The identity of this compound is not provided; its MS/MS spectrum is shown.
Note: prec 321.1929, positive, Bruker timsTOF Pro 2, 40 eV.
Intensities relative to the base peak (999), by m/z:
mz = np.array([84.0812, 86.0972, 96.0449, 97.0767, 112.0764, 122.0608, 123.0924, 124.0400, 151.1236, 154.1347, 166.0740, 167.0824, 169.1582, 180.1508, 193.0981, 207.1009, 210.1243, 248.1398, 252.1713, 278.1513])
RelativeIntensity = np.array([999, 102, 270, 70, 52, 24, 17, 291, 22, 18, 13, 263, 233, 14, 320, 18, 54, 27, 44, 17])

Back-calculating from [M+H]+, 321.1929 - 1.0073 yields a neutral mass of 320.1856 Da.
Of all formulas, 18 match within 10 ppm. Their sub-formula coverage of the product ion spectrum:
C9H24N10OS +0.3 ppm, 100%
C16H24N4O3 +2.4 ppm, 100%
C9H21FN10O2 +7.3 ppm, 100%
Candidate C16H24N4O3 preferred (+2.4 ppm, RDBE 7); candidates such as C9H24N10OS achieve the same coverage only with more heteroatom kinds.
Observed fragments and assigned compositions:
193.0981 C10H13N2O2+, loss of C6H12N2O
167.0824 C8H11N2O2+, loss of C8H14N2O
124.0400 C6H6NO2+, loss of C10H19N3O
97.0767 C5H9N2+, loss of C11H16N2O3
96.0449 C5H6NO+, loss of C11H19N3O2
86.0972 C5H12N+, loss of C11H13N3O3
84.0812 C5H10N+, loss of C11H15N3O3
Matched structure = 3-[4-(2,4-dimethyl-1,3-oxazole-5-carbonyl)piperazin-1-yl]azepan-2-one, C16H24N4O3, Cc1nc(C)c(C(=O)N2CCN(C3CCCCNC3=O)CC2)o1
The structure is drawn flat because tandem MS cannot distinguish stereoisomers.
